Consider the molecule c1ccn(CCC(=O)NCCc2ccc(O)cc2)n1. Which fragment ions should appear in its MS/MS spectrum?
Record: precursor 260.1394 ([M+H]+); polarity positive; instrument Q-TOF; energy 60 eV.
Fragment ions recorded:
{"ms2": [
  {"Mz": 69.0454, "y": 10},
  {"Mz": 77.0393, "y": 100},
  {"Mz": 91.0550, "y": 48},
  {"Mz": 93.0705, "y": 17},
  {"Mz": 102.0470, "y": 4},
  {"Mz": 103.0547, "y": 54},
  {"Mz": 121.0653, "y": 26}
]}
